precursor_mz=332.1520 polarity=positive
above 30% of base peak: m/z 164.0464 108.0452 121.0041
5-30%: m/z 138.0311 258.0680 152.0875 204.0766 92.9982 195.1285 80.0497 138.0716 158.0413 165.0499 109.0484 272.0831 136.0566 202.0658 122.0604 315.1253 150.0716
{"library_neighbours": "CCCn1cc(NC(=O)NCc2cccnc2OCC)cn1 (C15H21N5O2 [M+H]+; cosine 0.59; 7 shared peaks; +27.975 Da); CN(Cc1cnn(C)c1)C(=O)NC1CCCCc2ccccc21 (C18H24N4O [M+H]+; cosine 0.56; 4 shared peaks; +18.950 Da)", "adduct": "[M+H]+", "neutral_mass": "331.1445", "formula": "C16H18FN5O2", "fragments": "258.0680 C13H9FN3O2+; 204.0766 C10H10N3O2+; 195.1285 C11H16FN2+; 164.0464 C7H6N3O2+; 152.0875 C9H11FN+; 138.0311 C5H4N3O2+; 121.0041 C5HN2O2+; 80.0497 C5H6N+", "smiles": "CC1CN(c2cccc(F)c2)CCN1C(=O)c1cc(C(N)=O)[nH]n1", "instrument": "Bruker timsTOF Pro 2", "collision_energy": "40 eV", "ccs": "182.7"}
